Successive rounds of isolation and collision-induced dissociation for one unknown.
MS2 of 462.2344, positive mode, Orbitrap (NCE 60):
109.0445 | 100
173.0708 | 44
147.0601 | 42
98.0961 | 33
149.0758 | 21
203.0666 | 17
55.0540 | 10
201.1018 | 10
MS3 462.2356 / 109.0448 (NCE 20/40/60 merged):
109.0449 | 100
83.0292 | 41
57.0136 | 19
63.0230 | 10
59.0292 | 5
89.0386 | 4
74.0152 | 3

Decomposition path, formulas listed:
C28H30F2N3O+, minus C21H24FN3O gives C7H6F+
Adduct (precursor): [M+H]+
Proposed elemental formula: C28H29F2N3O
Q: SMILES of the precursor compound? O=c1[nH]c2ccccc2n1C1CCN(CCCC(c2ccc(F)cc2)c2ccc(F)cc2)CC1
Name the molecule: pimozide
